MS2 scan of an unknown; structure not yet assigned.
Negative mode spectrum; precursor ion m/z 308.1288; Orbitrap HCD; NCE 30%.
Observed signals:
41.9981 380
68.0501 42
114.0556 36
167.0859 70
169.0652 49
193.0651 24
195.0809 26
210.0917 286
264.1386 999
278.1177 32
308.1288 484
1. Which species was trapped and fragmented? [M-H]-
2. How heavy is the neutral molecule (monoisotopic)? 309.1365
3. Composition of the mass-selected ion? C19H18NO3-
4. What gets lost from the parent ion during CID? CO2 (carbon dioxide) to 264.1386
5. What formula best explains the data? C19H19NO3
6. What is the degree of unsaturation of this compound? 11
7. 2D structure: O=C(O)C1CCN(C(=O)C2CC2c2ccc3ccccc3c2)C1
